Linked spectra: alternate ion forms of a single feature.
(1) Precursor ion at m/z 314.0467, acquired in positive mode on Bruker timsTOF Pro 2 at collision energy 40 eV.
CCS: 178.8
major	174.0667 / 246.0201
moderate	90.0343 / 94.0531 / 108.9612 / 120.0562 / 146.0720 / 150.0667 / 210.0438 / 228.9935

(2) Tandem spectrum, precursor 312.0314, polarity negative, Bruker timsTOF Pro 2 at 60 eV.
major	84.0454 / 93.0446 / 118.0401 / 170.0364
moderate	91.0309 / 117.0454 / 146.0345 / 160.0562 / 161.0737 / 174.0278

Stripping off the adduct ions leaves 313.0394 from 314.0467 as [M+H]+; 313.0387 from 312.0314 as [M-H]-.
Which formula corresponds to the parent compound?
C13H13Cl2N3O2
Exercise: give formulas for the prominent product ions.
from the [M-H]- precursor, 146.0345 C7H4N3O-; 118.0401 C6H4N3-; 117.0454 C7H5N2-; 93.0446 C5H5N2-; 84.0454 C4H6NO-
Candidate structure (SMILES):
O=C(NCC=C(Cl)Cl)c1ccnc(NC(=O)C2CC2)c1
